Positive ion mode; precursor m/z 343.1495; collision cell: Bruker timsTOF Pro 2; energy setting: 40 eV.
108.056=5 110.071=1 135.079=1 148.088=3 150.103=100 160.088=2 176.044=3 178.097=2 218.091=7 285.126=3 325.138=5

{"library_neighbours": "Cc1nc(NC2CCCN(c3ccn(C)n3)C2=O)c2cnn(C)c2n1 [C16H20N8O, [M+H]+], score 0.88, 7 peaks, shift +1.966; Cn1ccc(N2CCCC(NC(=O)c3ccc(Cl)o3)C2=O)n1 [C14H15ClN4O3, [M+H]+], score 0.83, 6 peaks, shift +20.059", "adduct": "[M+H]+", "neutral_mass": "342.1416", "formula": "C14H17F3N6O", "fragments": "325.138 C14H16F3N6+, 218.091 C9H11F3N3+, 176.044 C6H5F3N3+, 108.056 C5H6N3+", "groups": "lactam; pyrazole; trifluoromethyl", "name": "1-(1-methyl-1H-pyrazol-3-yl)-3-{[1-(2,2,2-trifluoroethyl)-1H-pyrazol-3-yl]amino}piperidin-2-one", "smiles": "Cn1ccc(N2CCCC(Nc3ccn(CC(F)(F)F)n3)C2=O)n1"}
